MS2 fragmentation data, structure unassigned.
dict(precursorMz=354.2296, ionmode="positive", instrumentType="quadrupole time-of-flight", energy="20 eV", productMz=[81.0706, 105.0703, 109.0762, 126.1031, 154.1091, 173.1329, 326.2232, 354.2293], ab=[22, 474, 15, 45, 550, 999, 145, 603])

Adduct [M+H]+ -> M = 354.2296 - 1.0073 = 353.2223 Da
Exam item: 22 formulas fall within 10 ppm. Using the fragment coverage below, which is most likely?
C17H28FN5O2 -1.1 ppm, 100%
C20H27N5O +2.2 ppm, 100%
C18H32N3O2P -2.5 ppm, 69%
C17H31N5OS -7.4 ppm, 94%
Tied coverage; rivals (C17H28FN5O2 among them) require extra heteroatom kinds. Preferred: C20H27N5O, +2.2 ppm, RDBE 10.
Top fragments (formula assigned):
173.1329 C13H17+, loss of C7H11N5O
154.1091 C6H12N5+, loss of C14H16O
105.0703 C8H9+, loss of C12H19N5O
Each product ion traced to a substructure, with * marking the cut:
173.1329 *C(c1ccccc1C)C1CCCC1
154.1091 *N1CCC(c2nn[nH]n2)CC1
105.0703 *C(*)c1ccccc1C
It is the C20H27N5O compound drawn as Cc1ccccc1C(C(=O)N1CCC(c2nn[nH]n2)CC1)C1CCCC1.
